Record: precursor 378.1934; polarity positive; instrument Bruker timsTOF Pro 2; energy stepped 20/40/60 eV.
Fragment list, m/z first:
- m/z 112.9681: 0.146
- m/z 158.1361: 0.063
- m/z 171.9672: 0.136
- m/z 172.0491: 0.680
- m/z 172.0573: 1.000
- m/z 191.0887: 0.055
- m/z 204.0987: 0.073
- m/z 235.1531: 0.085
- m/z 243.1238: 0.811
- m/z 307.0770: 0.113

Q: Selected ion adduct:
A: [M+H]+
Q: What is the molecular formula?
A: C21H23N5O2
Q: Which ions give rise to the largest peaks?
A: 243.1238 C13H15N4O+; 172.0491 C9H6N3O+
Q: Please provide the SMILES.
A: CCCN(CC(=O)Nc1ccccc1C)C(=O)c1cnn(-c2ccccc2)n1
